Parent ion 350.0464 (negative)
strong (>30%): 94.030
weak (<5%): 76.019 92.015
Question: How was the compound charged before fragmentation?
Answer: [M-H]-
Question: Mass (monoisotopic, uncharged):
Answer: 351.0541
Question: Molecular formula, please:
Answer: C16H15Cl2N3O2
Question: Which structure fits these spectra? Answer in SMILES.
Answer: c1(Cl)ccc(N2CCC(NC(=O)c3cccc(=O)[nH]3)C2)c(Cl)c1
Question: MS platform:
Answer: Bruker timsTOF Pro 2
Question: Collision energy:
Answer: 60 eV
Question: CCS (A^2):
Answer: 183.1
